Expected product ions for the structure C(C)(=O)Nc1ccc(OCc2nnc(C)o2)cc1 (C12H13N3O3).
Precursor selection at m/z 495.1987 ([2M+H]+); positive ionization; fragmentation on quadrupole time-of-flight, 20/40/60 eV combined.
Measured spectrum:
peak 109.055 / 17
peak 119.063 / 7
peak 147.056 / 15
peak 248.105 / 100
Ion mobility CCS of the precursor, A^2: 203.2
